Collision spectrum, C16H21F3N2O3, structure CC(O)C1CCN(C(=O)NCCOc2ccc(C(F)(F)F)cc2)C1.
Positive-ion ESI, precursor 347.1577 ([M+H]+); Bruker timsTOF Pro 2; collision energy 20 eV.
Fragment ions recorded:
strong (>30%): 98.097 142.087 347.159
medium (5-30%): 116.108 185.129
weak (<5%): 124.077 329.148
Ion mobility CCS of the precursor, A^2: 184.3
